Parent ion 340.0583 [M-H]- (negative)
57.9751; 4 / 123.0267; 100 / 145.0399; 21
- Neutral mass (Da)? 341.0657
- Formula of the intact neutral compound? C17H15N3OS2
- Best-matching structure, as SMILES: Cc1ccc(SCc2nnc(NC(=O)c3ccccc3)s2)cc1
- Instrument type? Orbitrap ID-X
- Energy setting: NCE 60%
